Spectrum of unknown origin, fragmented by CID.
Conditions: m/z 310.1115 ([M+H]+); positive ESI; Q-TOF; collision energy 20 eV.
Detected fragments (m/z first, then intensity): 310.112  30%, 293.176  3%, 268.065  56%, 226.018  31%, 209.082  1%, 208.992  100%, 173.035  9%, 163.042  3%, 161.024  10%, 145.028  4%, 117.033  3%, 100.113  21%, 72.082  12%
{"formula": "C15H19NO4S", "smiles": "CCCN(CCC)S(=O)(=O)c1ccc2oc(=O)ccc2c1"}
